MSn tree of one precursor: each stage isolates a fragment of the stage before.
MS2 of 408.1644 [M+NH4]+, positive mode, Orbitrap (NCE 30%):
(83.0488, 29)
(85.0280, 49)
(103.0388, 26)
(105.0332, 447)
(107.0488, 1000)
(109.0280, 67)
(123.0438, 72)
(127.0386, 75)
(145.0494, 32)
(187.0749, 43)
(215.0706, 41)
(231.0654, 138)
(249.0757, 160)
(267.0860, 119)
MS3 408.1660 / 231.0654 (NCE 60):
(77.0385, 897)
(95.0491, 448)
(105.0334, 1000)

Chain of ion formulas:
C20H26NO8+, minus C7H15NO4 gives C13H11O4+
1. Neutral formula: C20H22O8
2. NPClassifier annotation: Shikimates and Phenylpropanoids / Phenolic acids (C6-C1) / Simple phenolic acids
3. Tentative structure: O=C(OCC1OC(Oc2ccccc2CO)C(O)C(O)C1O)c1ccccc1
4. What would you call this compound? Populin
5. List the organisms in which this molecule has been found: Populus tremuloides, Populus tremula, Populus grandidentata and others
